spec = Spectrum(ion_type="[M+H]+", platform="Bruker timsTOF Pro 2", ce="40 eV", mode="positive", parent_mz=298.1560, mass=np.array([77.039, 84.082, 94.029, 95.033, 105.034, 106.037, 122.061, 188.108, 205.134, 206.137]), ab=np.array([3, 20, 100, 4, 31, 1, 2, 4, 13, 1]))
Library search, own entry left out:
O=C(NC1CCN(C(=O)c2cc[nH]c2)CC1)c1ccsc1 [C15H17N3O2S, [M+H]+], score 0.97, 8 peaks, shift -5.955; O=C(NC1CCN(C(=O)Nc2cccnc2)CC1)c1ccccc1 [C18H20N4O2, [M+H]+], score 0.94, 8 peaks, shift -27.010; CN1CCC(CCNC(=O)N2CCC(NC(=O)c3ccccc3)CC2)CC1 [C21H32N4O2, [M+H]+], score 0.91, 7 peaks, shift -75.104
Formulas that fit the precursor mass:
C14H20FN3O3 (-0.5 ppm), C9H21ClFN7O (+2.4 ppm), C17H19N3O2 (+3.4 ppm); 21 CHNOPSFCl formulas within 10 ppm
Neutral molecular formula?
C17H19N3O2
Fragment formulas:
105.034 C7H5O+; 94.029 C5H4NO+; 84.082 C5H10N+
Hallmark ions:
105.034 = benzoyl, 84.082 = tetrahydropyridinium (piperidine type), 77.039 = phenyl
Rings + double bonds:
10
Compound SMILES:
O=C(NC1CCN(C(=O)c2cc[nH]c2)CC1)c1ccccc1
